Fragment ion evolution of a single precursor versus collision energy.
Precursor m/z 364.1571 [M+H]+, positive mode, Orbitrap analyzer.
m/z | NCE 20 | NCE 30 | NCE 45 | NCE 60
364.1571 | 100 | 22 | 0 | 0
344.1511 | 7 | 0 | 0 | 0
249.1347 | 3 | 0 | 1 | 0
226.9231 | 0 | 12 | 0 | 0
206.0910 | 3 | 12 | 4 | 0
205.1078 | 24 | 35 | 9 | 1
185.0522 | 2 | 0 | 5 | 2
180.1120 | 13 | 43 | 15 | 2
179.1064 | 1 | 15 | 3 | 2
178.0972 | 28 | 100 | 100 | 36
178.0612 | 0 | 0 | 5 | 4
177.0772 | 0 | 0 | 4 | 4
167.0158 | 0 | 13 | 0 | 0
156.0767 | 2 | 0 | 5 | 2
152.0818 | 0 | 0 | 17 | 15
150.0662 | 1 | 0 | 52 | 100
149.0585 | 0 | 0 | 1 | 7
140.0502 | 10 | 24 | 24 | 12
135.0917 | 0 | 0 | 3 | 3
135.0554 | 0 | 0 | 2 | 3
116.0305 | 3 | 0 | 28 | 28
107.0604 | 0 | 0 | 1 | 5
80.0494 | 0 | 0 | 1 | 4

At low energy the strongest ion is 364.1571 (C17H20F2N5O2+), but at high energy 150.0662 (C7H8N3O+) outgrows it.
Fragments	205.1078 C10H13N4O+; 178.0972 C9H12N3O+; 152.0818 C7H10N3O+; 150.0662 C7H8N3O+; 116.0305 C5H4F2N+
Formula	C17H19F2N5O2
Smiles	CCn1nc2c(cc1=O)CN(C(=O)NC(C)c1c(F)cncc1F)CC2
